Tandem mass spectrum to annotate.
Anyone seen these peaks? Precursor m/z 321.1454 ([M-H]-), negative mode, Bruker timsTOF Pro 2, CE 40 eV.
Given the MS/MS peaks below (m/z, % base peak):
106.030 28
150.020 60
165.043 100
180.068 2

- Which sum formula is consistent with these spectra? C16H22N2O5
- Tentative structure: O(C)c1cc(C(=O)OC)ccc1NC(=O)N(C)C1(CO)CCC1
